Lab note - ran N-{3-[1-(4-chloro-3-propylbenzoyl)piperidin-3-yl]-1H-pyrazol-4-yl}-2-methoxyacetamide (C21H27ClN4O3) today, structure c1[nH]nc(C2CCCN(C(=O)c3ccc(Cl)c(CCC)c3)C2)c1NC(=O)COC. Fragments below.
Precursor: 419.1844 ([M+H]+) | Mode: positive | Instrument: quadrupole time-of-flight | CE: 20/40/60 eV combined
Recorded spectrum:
abundant [>30%]:
181.0427 [C10H10ClO+] / 419.1855 [C21H28ClN4O3+]
less abundant [5-30%]:
115.0549 [C9H7+] / 125.0159 [C7H6Cl+] / 189.1142 [C10H13N4+] / 221.1405 [C11H17N4O+]
low abundance [<5%]:
117.0705 [C9H9+] / 153.0472 [C9H10Cl+] / 329.1536 [C18H22ClN4+]
Collision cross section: 202.9
